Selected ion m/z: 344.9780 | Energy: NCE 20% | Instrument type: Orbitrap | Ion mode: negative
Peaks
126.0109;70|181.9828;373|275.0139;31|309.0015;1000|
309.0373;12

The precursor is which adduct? [M+Cl]-. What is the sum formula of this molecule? C14H12Cl2N2S. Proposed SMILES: S=C(NCc1cccc(Cl)c1)Nc1ccc(Cl)cc1.
